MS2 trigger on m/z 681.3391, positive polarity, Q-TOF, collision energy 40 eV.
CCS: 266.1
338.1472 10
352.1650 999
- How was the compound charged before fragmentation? [2M+Na]+
- Neutral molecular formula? C18H23N3O3
